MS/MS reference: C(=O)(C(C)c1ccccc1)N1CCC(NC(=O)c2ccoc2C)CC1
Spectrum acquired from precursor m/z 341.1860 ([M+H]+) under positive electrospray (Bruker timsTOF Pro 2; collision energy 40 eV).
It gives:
30-100%:
105.0709 109.0291
5-30%:
84.0818 209.1290
0-5%:
77.0397 79.0553 103.0550
Ion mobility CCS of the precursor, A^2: 184.2
